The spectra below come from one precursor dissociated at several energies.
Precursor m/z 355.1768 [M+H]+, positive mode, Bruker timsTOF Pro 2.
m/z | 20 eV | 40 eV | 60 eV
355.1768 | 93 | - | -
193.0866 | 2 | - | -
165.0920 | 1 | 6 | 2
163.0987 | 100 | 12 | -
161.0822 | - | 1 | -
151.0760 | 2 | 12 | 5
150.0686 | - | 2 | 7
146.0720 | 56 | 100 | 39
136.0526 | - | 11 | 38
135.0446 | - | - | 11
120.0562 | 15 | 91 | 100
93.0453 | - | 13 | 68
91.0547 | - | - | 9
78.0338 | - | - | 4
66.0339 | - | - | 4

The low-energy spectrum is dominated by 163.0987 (C8H11N4+), the high-energy spectrum by 120.0562 (C6H6N3+).
Question: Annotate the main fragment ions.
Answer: 163.0987 C8H11N4+, 151.0760 C9H11O2+, 146.0720 C8H8N3+, 135.0446 C8H7O2+, 120.0562 C6H6N3+
Question: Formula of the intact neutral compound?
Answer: C19H22N4O3
Question: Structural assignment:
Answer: COc1cccc(CCC(=O)NC(C)c2nnc3ccccn23)c1OC
